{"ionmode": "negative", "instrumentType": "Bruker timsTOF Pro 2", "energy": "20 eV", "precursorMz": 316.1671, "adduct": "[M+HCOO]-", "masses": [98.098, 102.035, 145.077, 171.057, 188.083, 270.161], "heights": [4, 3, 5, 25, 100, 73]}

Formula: C16H21N3O
Fragments: 270.161 C16H20N3O-, 188.083 C10H10N3O-, 171.057 C10H7N2O-, 145.077 C9H9N2-, 98.098 C6H12N-
Rdbe: 8
Smiles: C=CCC(CC)NC(=O)NC(C)c1cccc(C#N)c1
